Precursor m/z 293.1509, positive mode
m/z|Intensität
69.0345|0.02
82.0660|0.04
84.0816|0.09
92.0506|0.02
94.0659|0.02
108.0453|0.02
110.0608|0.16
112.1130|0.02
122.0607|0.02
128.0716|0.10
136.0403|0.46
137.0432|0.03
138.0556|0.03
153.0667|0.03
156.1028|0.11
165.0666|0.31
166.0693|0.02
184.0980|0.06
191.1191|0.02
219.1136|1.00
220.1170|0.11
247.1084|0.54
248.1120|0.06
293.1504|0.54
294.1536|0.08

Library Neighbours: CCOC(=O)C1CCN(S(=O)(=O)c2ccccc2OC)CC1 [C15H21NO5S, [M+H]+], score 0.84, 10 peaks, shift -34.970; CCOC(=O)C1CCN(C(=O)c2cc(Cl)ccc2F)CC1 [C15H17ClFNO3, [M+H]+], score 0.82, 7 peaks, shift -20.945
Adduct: [M+H]+
Formula: C15H20N2O4
Fragments: 247.1084 C13H15N2O3+; 219.1136 C12H15N2O2+; 165.0666 C8H9N2O2+; 136.0403 C7H6NO2+; 110.0608 C6H8NO+
Diagnostic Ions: 84.0816 = tetrahydropyridinium (piperidine type)
Smiles: CCOC(=O)C1CCN(C(=O)c2cc(C3CC3)on2)CC1
Instrument: Bruker timsTOF Pro 2
Collision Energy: stepped 20/40/60 eV
